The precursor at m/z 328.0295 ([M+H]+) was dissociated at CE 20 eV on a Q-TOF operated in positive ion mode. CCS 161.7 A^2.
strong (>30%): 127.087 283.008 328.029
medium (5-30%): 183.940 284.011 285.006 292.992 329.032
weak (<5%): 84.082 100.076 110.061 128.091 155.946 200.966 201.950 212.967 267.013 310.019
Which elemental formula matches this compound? C12H14BrN3O3. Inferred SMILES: n1cc(Br)ccc1C(=O)N1CCCC(O)(C(N)=O)C1.
